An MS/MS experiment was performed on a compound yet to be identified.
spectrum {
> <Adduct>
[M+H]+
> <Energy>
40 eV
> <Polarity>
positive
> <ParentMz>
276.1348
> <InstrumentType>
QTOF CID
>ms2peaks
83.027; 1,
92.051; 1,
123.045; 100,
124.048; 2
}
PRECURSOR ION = C14H18N3O3+
FORMULA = C14H17N3O3
RDBE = 8
SMILES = Cc1noc(C2CCN(C(=O)c3oc(C)cc3C)C2)n1
